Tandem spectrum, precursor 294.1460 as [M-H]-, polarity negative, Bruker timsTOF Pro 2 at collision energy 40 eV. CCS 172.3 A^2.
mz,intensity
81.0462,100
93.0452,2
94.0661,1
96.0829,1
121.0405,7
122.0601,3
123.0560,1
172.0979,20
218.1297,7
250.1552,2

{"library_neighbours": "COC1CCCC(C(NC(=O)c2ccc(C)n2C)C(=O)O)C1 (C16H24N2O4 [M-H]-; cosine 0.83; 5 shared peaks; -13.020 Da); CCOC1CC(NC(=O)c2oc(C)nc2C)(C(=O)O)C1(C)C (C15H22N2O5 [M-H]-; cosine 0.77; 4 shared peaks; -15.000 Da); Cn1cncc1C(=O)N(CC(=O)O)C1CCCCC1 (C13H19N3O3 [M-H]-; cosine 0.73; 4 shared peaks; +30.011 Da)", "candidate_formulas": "C14H21N3O4 (+0.2 ppm), C14H27ClFNS (-1.4 ppm), C9H22ClN7O2 (+3.1 ppm), C14H21F4NO (-9.0 ppm); 19 CHNOPSFCl formulas within 10 ppm", "formula": "C14H21N3O4", "fragments": "218.1297 C12H16N3O-, 172.0979 C8H14NO3-, 81.0462 C4H5N2-", "smiles": "n1(CC(=O)N2CCCC(COC)(C(=O)O)C2)cc(C)cn1"}
